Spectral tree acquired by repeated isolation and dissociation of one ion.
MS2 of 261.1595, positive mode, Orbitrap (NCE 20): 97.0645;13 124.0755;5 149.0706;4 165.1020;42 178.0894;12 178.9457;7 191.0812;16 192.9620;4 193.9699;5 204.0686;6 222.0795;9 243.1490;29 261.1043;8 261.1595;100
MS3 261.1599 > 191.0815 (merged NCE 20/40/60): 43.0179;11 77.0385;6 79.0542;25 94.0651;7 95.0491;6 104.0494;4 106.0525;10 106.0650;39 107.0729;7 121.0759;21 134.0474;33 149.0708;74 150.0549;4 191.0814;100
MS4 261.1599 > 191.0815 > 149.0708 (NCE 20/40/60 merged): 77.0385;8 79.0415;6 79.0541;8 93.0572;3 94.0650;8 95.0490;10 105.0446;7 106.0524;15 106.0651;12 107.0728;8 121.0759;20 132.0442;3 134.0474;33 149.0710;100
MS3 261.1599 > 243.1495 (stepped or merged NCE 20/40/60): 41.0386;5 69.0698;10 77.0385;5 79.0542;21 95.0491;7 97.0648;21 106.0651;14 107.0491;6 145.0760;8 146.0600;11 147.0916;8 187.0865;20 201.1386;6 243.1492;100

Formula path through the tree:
C15H21N2O2+ -(C5H10)-> C10H11N2O2+ -(C2H2O)-> C8H9N2O+
C15H21N2O2+ -(H2O)-> C15H19N2O+
Precursor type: [M+H]+. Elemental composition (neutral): C15H20N2O2. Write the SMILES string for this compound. CC(=O)Nc1cccc(NC(=O)C2CC2(C)C)c1C.
